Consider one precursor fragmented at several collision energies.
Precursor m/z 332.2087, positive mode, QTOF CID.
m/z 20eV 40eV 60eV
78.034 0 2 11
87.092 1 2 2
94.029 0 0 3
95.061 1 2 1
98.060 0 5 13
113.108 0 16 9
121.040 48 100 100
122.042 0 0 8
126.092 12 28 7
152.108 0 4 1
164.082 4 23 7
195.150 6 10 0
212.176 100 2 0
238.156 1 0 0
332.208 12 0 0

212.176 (C11H22N3O+) is most intense at low collision energy but is overtaken by 121.040 (C6H5N2O+) at high collision energy.
1. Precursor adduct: [M+H]+
2. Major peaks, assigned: 212.176 C11H22N3O+; 164.082 C8H10N3O+; 126.092 C7H12NO+; 121.040 C6H5N2O+; 113.108 C6H13N2+; 98.060 C5H8NO+; 78.034 C5H4N+
3. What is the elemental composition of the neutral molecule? C17H25N5O2
4. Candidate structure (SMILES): O=C(NCCN1CCN(C(=O)C2CCC2)CC1)Nc1cccnc1
